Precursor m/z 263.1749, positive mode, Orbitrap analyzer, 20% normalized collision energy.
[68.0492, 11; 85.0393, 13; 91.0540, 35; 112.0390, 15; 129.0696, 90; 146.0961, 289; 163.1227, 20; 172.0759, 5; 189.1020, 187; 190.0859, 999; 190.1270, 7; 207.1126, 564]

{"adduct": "[M+H]+", "formula": "C15H22N2O2", "fragments": "207.1126 C11H15N2O2+, 190.0859 C11H12NO2+, 189.1020 C11H13N2O+, 146.0961 C10H12N+, 129.0696 C10H9+, 91.0540 C7H7+", "diagnostic_ions": "91.0540 = benzyl/tropylium", "smiles": "CC(C)(C)OC(=O)N1CC(N)C(c2ccccc2)C1"}
